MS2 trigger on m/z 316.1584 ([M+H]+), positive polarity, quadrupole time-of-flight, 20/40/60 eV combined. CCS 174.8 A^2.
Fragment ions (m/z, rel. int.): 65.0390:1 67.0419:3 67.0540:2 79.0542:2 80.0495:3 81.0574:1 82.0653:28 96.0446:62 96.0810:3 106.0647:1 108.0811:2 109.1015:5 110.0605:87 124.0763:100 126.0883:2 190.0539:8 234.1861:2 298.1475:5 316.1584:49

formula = C15H25NO4S
groups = alcohol
smiles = CCc1noc(C)c1CS(=O)(=O)CC1(O)CCC(C)CC1
